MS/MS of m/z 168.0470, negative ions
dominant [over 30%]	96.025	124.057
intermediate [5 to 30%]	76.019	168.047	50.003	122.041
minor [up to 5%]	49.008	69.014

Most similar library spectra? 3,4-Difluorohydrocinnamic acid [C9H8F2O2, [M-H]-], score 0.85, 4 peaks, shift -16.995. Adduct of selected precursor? [M-H]-. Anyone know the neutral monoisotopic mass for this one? 169.0539. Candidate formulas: C8H8FNO2 (+2.2 ppm), C5H9F2NO3 (-4.6 ppm). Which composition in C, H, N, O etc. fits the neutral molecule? C8H8FNO2. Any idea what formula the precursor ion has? C8H7FNO2-. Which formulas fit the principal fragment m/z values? 124.057 C7H7FN-; 122.041 C7H5FN-; 96.025 C5H3FN-; 76.019 C5H2N-. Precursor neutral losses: CO2 (carbon dioxide) to 124.057; CH2O2 (formic acid (or H2O + CO)) to 122.041. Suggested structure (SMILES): O=C(O)CCc1cncc(F)c1. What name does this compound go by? 3-(5-fluoropyridin-3-yl)propanoic acid. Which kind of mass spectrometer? Orbitrap ID-X. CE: NCE 20/30/60 merged.
